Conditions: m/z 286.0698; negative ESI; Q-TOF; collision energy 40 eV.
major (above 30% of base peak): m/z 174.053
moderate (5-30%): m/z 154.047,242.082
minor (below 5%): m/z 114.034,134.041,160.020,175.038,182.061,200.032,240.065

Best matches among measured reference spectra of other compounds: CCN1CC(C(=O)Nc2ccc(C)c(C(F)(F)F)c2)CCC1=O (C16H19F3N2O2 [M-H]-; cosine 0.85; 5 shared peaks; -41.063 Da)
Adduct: [M-H]-
Possible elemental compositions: C13H12F3NO3 (+0.5 ppm), C8H10FN7O4 (-2.6 ppm), C10H13N3O7 (+6.0 ppm), C13H15F2NO2S (-7.2 ppm), C11H11F6NO (+9.0 ppm); 39 CHNOPSFCl formulas within 10 ppm
Top-ranked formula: C13H12F3NO3
Which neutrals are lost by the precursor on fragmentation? CO2 (carbon dioxide) to 242.082
Structure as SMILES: Cc1ccc(NC(=O)C2CC2C(=O)O)cc1C(F)(F)F
